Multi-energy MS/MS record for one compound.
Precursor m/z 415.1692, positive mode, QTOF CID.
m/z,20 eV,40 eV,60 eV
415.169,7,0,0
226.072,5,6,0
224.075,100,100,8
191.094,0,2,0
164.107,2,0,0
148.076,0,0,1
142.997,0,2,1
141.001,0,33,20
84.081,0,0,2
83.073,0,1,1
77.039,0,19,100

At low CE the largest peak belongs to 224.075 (C11H14NO2S+); by high CE, 77.039 (C6H5+) is largest.
adduct	[M+H]+
fragments	224.075 C11H14NO2S+; 141.001 C6H5O2S+; 77.039 C6H5+
formula	C22H26N2O4S
smiles	C1Cc2cc(OC)ccc2N(C(=O)C2CCCCN2S(=O)(=O)c2ccccc2)C1
name	1-[1-(benzenesulfonyl)piperidine-2-carbonyl]-6-methoxy-1,2,3,4-tetrahydroquinoline
